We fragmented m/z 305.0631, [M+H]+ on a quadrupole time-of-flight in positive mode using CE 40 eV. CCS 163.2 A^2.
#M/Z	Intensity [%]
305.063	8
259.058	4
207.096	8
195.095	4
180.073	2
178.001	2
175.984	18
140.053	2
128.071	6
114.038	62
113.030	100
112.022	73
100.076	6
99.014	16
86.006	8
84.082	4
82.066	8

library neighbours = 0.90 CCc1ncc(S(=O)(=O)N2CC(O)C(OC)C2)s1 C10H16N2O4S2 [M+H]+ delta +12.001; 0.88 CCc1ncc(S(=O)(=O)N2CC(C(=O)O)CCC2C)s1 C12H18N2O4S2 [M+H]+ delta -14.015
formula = C11H16N2O4S2
fragments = 175.984 C5H6NO2S2+; 114.038 C5H8NS+; 113.030 C5H7NS+; 112.022 C5H6NS+; 99.014 C4H5NS+
groups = carboxylic acid; sulfonamide; pyrrolidine; thiazole
smiles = CCc1ncc(S(=O)(=O)N2CC(C)C(C(=O)O)C2)s1
